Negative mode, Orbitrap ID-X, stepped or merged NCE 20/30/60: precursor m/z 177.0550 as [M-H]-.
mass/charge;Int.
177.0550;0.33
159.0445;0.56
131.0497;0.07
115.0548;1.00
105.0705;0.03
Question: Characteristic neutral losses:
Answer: H2O (water) to 159.0445; CH2O2 (formic acid (or H2O + CO)) to 131.0497
Question: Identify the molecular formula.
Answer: C10H10O3
Question: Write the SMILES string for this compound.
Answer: O=C(O)C1(O)Cc2ccccc2C1
